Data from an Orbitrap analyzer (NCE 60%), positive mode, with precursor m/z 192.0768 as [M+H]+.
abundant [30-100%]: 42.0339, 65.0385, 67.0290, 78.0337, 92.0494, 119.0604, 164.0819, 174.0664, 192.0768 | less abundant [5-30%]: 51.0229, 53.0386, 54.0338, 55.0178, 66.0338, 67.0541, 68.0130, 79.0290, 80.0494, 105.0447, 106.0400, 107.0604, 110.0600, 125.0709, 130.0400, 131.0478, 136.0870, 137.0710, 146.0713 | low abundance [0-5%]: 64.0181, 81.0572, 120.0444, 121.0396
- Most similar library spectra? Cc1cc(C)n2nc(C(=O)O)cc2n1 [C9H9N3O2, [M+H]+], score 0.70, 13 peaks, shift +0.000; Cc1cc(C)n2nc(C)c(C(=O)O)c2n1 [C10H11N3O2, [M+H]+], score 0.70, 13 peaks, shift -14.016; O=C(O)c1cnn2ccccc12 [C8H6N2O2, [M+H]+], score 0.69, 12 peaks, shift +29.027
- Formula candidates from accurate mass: C9H9N3O2 (+0.2 ppm)
- Which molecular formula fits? C9H9N3O2
- Fragment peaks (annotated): 174.0664 C9H8N3O+; 164.0819 C8H10N3O+; 146.0713 C8H8N3+
- Key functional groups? carboxylic acid, pyrazole, pyrimidine
- Deduced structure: Cc1cc(C)n2ncc(C(=O)O)c2n1
- Can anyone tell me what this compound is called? 5,7-dimethylpyrazolo[1,5-a]pyrimidine-3-carboxylic acid
